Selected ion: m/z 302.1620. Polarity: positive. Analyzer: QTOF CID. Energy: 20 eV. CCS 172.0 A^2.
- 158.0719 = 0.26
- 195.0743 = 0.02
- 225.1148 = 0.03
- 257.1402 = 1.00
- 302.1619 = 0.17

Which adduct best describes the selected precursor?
[M+H]+
What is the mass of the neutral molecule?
301.1539
Formula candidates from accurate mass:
C15H19N5O2 (+2.8 ppm), C11H24FNO7 (+3.5 ppm), C10H20ClN9 (+5.7 ppm), C11H25ClFN3O3 (-7.1 ppm), C12H23N5O2S (-8.4 ppm); 21 CHNOPSFCl formulas within 10 ppm
Formula:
C15H19N5O2
Which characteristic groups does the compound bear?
amide, methoxy, tertiary amine, benzene ring, pyrrolidine
Compound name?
(2S,4S)-4-methoxy-1-[(2-phenyl-2H-1,2,3-triazol-4-yl)methyl]pyrrolidine-2-carboxamide
What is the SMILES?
COC1CC(C(N)=O)N(Cc2cnn(-c3ccccc3)n2)C1
